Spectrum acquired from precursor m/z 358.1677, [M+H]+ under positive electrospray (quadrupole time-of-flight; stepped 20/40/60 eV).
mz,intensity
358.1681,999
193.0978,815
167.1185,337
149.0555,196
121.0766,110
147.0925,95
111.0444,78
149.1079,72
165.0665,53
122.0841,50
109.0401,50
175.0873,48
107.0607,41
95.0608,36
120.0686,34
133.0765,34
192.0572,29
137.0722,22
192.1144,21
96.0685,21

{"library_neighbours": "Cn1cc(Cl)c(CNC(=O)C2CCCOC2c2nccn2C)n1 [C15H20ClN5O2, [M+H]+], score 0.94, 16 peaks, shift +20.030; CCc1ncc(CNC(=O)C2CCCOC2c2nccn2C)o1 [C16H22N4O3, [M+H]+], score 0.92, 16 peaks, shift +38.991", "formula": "C18H20FN5O2", "smiles": "Cn1ccnc1C1OCCCC1C(=O)NCc1nc2cc(F)ccc2[nH]1", "name": "(2R,3R)-N-[(5-fluoro-1H-1,3-benzodiazol-2-yl)methyl]-2-(1-methyl-1H-imidazol-2-yl)oxane-3-carboxamide"}
